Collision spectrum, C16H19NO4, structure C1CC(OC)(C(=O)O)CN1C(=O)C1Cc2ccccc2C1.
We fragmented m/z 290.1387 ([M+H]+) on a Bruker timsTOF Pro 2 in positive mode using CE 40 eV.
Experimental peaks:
Peak m/z	Intensity	label
146.081	0.075	C6H12NO3+
117.070	1.000	C9H9+
115.055	0.187	C9H7+
100.076	0.188	C5H10NO+
91.055	0.071	C7H7+
86.061	0.037	C4H8NO+
CCS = 167.0
